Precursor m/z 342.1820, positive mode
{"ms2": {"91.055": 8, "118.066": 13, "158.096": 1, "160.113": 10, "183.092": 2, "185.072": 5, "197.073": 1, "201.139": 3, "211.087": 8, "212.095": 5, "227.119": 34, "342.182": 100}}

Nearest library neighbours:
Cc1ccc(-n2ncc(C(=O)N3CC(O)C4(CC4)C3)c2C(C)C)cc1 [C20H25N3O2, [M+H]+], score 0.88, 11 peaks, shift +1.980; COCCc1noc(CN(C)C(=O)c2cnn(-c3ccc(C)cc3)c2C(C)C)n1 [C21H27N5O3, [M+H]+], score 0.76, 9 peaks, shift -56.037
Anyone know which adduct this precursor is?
[M+H]+
Mass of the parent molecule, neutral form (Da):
341.1739
Formulas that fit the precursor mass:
C19H23N3O3 (+2.3 ppm), C18H28ClNO3 (-3.1 ppm), C11H28ClN7OS (-5.1 ppm), C14H29F2N3S2 (-7.0 ppm), C12H28FN5OS2 (+8.2 ppm); 41 CHNOPSFCl formulas within 10 ppm
Anyone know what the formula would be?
C19H23N3O3
Write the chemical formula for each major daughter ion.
227.119 C14H15N2O+, 212.095 C13H12N2O+, 211.087 C13H11N2O+, 185.072 C11H9N2O+, 91.055 C7H7+
Groups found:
carboxylic acid, amide, benzene ring, pyrrolidine, pyrazole
SMILES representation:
Cc1ccc(-n2ncc(C(=O)N3CCC(C(=O)O)C3)c2C(C)C)cc1
Which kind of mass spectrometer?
Bruker timsTOF Pro 2
CE:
20/40/60 eV combined
CCS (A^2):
184.9
